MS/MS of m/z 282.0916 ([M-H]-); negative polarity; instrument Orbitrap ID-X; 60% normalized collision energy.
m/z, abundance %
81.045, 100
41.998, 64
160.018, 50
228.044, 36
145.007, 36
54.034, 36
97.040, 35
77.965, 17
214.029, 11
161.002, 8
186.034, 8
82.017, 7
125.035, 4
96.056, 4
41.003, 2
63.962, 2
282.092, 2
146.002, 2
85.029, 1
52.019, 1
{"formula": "C12H17N3O3S", "fragments": "160.018 C4H6N3O2S-, 81.045 C4H5N2-, 41.998 CNO-", "smiles": "CC1CC=CCC1C(=O)NS(=O)(=O)c1ccnn1C"}
